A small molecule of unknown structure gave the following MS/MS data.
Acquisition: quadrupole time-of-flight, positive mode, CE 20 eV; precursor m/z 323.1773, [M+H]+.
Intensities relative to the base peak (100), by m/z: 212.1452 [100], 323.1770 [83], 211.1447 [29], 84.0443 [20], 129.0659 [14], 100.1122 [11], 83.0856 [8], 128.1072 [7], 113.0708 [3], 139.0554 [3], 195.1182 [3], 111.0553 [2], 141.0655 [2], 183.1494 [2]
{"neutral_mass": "322.1693", "precursor_ion": "C17H24FN2O3+", "formula": "C17H23FN2O3", "groups": "amide, lactam, benzene ring, aryl fluoride", "smiles": "CC(C)(C)C(COc1ccccc1F)NC(=O)C1CCC(=O)N1"}
